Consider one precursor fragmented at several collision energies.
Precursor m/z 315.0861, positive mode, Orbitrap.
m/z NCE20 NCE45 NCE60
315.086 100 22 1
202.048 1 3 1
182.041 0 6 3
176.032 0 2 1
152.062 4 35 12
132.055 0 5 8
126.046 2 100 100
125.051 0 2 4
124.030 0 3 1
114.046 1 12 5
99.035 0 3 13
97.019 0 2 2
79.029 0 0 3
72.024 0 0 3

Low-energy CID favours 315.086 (C13H11F4N4O+), whereas high-energy CID favours 126.046 (C5H5FN3+).
ADDUCT	[M+H]+
FRAGMENTS	152.062 C7H7FN3+; 126.046 C5H5FN3+; 114.046 C4H5FN3+; 99.035 C4H4FN2+
FORMULA	C13H10F4N4O
SMILES	Fc1cncnc1N1CC(Oc2ccnc(C(F)(F)F)c2)C1
